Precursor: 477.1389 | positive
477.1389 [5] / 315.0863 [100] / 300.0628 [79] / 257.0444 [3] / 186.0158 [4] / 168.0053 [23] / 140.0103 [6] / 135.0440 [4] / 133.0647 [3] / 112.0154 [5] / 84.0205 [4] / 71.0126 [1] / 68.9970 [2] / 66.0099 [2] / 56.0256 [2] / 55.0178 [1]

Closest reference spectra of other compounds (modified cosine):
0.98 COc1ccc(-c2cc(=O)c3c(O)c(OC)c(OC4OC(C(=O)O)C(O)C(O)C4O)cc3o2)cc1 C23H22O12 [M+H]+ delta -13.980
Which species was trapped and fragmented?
[M+H]+
Proposed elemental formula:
C23H24O11
Elemental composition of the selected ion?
C23H25O11+
Annotate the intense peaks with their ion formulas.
315.0863 C17H15O6+; 300.0628 C16H12O6+; 112.0154 C5H4O3+; 84.0205 C4H4O2+
Which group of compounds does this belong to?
Phenylpropanoids and polyketides / Flavonoids
What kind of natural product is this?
Shikimates and Phenylpropanoids > Flavonoids
So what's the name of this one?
linaroside
Resolved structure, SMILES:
COc1ccc(-c2cc(=O)c3c(O)c(OC)c(OC4OC(CO)C(O)C(O)C4O)cc3o2)cc1
Found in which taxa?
Linaria sessilis, Linaria kokanica, Lantana camara, Linaria kurdica
Which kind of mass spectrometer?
Orbitrap ID-X, MSn scans merged into one pseudo-MS2
Collision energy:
stepped or merged NCE 15/20/40/60
